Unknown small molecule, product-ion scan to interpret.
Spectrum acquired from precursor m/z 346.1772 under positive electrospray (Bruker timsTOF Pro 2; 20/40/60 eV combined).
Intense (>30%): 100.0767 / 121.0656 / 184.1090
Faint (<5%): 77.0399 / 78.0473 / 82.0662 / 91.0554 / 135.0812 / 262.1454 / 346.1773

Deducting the [M+H]+ adduct from the precursor gives 346.1772 - 1.0073 = 345.1699 Da.
For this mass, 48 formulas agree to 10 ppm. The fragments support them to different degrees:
C15H24FN3O5 -0.2 ppm, 100%
C11H23N9O2S +1.1 ppm, 100%
C18H23N3O4 +3.1 ppm, 100%
C13H24ClN7O2 +5.6 ppm, 100%
Rather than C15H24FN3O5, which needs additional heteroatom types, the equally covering C18H23N3O4 is selected (+3.1 ppm, RDBE 9).
Assigned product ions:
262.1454 C15H20NO3+, loss of C3H4N2O
184.1090 C8H14N3O2+, loss of C10H10O2
121.0656 C8H9O+, loss of C10H15N3O3; methoxybenzyl
100.0767 C5H10NO+, loss of C13H14N2O3; methylene-morpholinium
91.0554 C7H7+, loss of C11H17N3O4; benzyl/tropylium
82.0662 C5H8N+, loss of C13H16N2O4
77.0399 C6H5+, loss of C12H19N3O4; phenyl
The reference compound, c1(CCC(=O)N2CCOC(C)C2c2nc(C)no2)ccc(OC)cc1, has the formula C18H23N3O4.
